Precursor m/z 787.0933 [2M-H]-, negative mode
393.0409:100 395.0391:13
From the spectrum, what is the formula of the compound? C18H16Cl2N2O4
Putative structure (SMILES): O=C(NC1CCC(C(=O)O)C1)c1ccc(Oc2cccc(Cl)c2Cl)nc1
MS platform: Bruker timsTOF Pro 2
Which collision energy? 20/40/60 eV combined
CCS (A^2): 265.0
